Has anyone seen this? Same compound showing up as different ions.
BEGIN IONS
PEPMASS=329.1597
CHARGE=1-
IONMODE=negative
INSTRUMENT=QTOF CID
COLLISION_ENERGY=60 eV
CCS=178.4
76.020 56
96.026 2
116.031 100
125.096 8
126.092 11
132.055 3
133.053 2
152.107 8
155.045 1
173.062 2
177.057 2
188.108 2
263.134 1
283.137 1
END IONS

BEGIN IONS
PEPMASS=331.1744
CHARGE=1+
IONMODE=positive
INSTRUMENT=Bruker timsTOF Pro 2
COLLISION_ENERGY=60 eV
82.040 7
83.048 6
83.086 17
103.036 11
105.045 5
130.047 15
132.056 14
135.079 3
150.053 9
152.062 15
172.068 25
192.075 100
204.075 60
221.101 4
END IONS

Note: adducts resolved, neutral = 330.1670 from 329.1597 as [M-H]-; 330.1671 from 331.1744 as [M+H]+.
Q: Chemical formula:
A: C15H21F3N4O
Q: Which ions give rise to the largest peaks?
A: from the [M-H]- precursor, 126.092 C7H12NO-; 125.096 C8H13O-
Q: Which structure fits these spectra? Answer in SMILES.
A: N(Cc1nnc2n1CCC(C(F)(F)F)C2)C(=O)C1CCCCC1
Q: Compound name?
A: N-{[7-(trifluoromethyl)-5H,6H,7H,8H-[1,2,4]triazolo[4,3-a]pyridin-3-yl]methyl}cyclohexanecarboxamide
